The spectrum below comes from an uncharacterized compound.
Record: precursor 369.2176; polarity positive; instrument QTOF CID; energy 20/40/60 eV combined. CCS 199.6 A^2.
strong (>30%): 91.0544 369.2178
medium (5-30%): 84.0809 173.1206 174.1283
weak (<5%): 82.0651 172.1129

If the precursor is [M+H]+, then M = 369.2176 - 1.0073 = 368.2103 Da.
formula_candidates=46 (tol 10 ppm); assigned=C22H28N2O3; error=+0.9 ppm; rdbe=10
Explained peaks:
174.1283 C12H16N+, loss of C10H13NO3
173.1206 C12H15N+, loss of C10H14NO3
172.1129 C12H14N+, loss of C10H15NO3
91.0544 C7H7+, loss of C15H22N2O3; benzyl/tropylium
84.0809 C5H10N+, loss of C17H19NO3; tetrahydropyridinium (piperidine type)
82.0651 C5H8N+, loss of C17H21NO3
Which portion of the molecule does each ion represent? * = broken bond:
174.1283 *C1CCCN(Cc2ccccc2)C1
173.1206 *C1CCCN(Cc2ccccc2)C1
172.1129 *C1CCCN(Cc2ccccc2)C1
91.0544 *Cc1ccccc1
Confirmed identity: N-(1-benzylpiperidin-3-yl)-2-(4-ethoxyphenoxy)acetamide, C22H28N2O3, CCOc1ccc(OCC(=O)NC2CCCN(Cc3ccccc3)C2)cc1
